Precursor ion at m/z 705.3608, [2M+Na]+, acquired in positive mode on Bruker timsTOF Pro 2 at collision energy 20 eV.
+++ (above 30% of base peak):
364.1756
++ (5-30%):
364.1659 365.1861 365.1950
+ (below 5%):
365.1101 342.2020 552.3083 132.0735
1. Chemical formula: C18H23N5O2
2. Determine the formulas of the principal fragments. 364.1756 C18H23N5NaO2+
